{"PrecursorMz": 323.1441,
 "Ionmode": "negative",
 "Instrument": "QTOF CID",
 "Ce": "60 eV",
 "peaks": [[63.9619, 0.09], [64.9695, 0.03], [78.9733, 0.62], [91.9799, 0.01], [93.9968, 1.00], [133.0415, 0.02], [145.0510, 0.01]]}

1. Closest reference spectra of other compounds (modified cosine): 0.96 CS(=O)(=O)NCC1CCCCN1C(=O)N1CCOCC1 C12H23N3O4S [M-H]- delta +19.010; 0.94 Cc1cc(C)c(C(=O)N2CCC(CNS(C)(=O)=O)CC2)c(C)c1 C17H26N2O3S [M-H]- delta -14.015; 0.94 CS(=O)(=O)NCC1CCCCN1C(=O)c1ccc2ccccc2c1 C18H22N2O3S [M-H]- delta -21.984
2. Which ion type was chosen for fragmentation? [M-H]-
3. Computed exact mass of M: 324.1508
4. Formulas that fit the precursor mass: C24H20O (-0.1 ppm), C16H24N2O3S (+1.9 ppm), C13H22F2N2O5 (+5.2 ppm); 40 CHNOPSFCl formulas within 10 ppm
5. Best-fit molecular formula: C16H24N2O3S
6. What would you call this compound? N-{[1-(2,4-dimethylbenzoyl)piperidin-2-yl]methyl}methanesulfonamide
7. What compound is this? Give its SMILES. Cc1cc(C)ccc1C(=O)N1CCCCC1CNS(C)(=O)=O
